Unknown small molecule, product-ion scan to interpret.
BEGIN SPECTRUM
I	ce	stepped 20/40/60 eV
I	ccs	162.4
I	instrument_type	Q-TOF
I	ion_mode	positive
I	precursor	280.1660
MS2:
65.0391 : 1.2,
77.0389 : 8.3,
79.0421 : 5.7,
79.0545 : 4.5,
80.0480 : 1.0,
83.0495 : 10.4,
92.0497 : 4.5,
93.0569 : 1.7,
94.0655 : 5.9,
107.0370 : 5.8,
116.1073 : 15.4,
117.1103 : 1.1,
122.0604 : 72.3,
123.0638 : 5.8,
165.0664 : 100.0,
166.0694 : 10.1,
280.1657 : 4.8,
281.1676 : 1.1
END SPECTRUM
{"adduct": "[M+H]+", "formula": "C14H21N3O3", "smiles": "c1(CNC(=O)N(C)CC2CCOC2)cccc(OC)n1"}
